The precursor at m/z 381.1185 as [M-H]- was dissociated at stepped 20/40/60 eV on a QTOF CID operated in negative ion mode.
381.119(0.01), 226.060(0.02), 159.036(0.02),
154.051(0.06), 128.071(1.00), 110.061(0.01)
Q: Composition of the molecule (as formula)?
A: C17H17F3N4O3
Q: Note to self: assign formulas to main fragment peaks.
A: 154.051 C7H8NO3-, 128.071 C6H10NO2-
Q: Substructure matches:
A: carboxylic acid; urea; benzene ring; pyrazole; trifluoromethyl
Q: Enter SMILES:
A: c1cccc(-n2ncc(NC(=O)NC3CCC(C(=O)O)C3)c2C(F)(F)F)c1
